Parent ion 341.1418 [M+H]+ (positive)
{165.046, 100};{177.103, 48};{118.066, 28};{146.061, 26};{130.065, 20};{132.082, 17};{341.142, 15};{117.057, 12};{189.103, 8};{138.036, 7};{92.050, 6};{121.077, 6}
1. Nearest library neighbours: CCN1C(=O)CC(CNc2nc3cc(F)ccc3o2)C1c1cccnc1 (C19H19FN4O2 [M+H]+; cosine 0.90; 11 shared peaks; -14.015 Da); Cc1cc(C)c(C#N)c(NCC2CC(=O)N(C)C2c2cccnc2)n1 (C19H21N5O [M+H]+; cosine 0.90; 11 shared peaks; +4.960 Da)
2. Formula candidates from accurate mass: C16H22FN2O3P (-2.0 ppm), C18H17FN4O2 (+2.9 ppm), C14H28O5S2 (-9.7 ppm), C11H22FN4O5P (+9.8 ppm); 59 CHNOPSFCl formulas within 10 ppm
3. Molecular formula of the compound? C18H17FN4O2
4. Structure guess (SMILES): CN1C(=O)CC(CNc2nc3cc(F)ccc3o2)C1c1cccnc1
5. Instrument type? Bruker timsTOF Pro 2
6. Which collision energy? 40 eV
7. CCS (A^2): 180.7
